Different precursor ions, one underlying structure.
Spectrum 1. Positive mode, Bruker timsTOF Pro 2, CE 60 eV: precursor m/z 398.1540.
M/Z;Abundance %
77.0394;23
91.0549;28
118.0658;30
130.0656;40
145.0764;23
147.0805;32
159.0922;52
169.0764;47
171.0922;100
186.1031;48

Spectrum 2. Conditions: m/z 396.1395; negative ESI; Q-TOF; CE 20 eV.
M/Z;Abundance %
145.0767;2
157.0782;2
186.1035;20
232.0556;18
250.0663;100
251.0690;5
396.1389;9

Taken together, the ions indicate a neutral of 397.1467 from 398.1540 as [M+H]+; 397.1468 from 396.1395 as [M-H]-.
Formula: C21H23N3O3S
Fragments: from the [M+H]+ precursor, 186.1031 C11H12N3+; 171.0922 C11H11N2+; 169.0764 C11H9N2+; 159.0922 C10H11N2+; 147.0805 C10H11O+
Smiles: Cc1nn(-c2ccccc2)cc1CNS(=O)(=O)CCc1ccc2c(c1)CCO2
